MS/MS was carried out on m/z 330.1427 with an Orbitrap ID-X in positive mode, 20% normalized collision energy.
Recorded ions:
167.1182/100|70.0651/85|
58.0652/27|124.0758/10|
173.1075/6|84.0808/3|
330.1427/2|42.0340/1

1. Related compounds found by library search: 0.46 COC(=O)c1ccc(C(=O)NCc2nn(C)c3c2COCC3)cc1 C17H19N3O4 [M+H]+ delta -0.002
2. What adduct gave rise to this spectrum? [M+H]+
3. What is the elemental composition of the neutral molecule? C15H18F3N3O2
4. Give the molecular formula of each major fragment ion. 173.1075 C11H13N2+; 167.1182 C9H15N2O+; 124.0758 C7H10NO+; 70.0651 C4H8N+; 58.0652 C3H8N+
5. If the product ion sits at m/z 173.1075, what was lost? C4H6F3NO2
6. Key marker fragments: 70.0651 = pyrrolinium (proline/pyrrolidine immonium)
7. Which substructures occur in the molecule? lactam; tertiary amine; pyridine; trifluoromethyl
8. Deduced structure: CN1CC(CN2CC(Oc3ccnc(C(F)(F)F)c3)C2)CC1=O
